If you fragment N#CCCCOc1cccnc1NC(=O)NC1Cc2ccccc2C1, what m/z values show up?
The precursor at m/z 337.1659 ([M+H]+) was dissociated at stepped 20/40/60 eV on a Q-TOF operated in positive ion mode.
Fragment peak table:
94.0294,0.120(C5H4NO+) 110.0479,0.286(C5H6N2O+) 111.0559,0.661(C5H7N2O+) 117.0704,0.255(C9H9+) 137.0351,0.154(C6H5N2O2+) 178.0981,0.927(C9H12N3O+) 204.0774,0.163(C10H10N3O2+) 337.1673,1.000(C19H21N4O2+)
CCS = 184.3
